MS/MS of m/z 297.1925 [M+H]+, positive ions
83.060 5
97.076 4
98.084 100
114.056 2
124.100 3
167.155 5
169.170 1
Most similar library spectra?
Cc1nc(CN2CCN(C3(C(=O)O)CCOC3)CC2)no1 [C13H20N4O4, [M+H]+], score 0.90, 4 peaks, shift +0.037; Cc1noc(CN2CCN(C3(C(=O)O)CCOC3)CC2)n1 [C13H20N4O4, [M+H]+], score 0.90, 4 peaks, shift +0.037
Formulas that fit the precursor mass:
C14H24N4O3 (+1.3 ppm), C12H26F2N4S (+2.0 ppm), C14H24F4N2 (-7.9 ppm), C12H23F3N4O (+9.5 ppm); 12 CHNOPSFCl formulas within 10 ppm
What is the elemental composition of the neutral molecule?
C14H24N4O3
Rings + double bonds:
5
Please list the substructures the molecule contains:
carboxylic acid; tertiary amine; piperazine
Q: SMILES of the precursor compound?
Cc1noc(C2CN(C(CC(C)C)C(=O)O)CCN2C)n1
Instrument:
Bruker timsTOF Pro 2
Collision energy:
40 eV
CCS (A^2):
169.3
